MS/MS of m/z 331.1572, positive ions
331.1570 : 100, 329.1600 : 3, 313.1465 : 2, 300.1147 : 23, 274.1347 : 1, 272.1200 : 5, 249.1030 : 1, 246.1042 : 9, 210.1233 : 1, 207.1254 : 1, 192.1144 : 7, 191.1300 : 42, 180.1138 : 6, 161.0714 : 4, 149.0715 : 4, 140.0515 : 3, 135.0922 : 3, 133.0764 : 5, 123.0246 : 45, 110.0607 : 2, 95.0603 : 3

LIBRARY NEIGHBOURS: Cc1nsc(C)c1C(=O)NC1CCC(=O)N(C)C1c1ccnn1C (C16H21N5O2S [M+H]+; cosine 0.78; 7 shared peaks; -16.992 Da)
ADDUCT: [M+H]+
FORMULA: C17H19FN4O2
FRAGMENTS: 300.1147 C16H15FN3O2+, 246.1042 C13H13FN3O+, 123.0246 C7H4FO+
NEUTRAL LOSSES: CH5N (methylamine) to 300.1147
NAME: (3R,4S)-1-(2-fluorobenzoyl)-N-methyl-4-(1-methyl-1H-pyrazol-4-yl)pyrrolidine-3-carboxamide
SMILES: CNC(=O)C1CN(C(=O)c2ccccc2F)CC1c1cnn(C)c1
INSTRUMENT: Bruker timsTOF Pro 2
COLLISION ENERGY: 20 eV
CCS: 176.4
